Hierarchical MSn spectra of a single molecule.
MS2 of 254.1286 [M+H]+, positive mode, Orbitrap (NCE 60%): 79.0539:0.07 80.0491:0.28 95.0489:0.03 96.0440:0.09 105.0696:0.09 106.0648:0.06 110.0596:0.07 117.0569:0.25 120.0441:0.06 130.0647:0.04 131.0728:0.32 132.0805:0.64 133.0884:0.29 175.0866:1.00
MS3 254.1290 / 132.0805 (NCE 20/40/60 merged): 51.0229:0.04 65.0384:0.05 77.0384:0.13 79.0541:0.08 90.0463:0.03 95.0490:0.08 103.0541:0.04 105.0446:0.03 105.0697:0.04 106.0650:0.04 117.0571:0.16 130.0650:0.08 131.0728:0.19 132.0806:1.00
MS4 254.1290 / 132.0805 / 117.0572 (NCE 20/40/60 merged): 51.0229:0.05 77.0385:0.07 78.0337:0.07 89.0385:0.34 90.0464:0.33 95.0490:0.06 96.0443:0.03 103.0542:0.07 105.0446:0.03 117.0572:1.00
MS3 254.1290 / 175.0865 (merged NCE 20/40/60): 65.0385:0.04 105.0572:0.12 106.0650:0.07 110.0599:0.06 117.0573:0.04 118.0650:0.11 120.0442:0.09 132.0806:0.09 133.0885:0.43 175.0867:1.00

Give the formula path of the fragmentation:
C15H16N3O+, minus C6H6N2O gives C9H10N+, minus CH3 gives C8H7N+
C15H16N3O+, minus C5H5N gives C10H11N2O+
Formula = C15H15N3O
Smiles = O=C(NCc1ccc(C2CC2)nc1)c1ccccn1
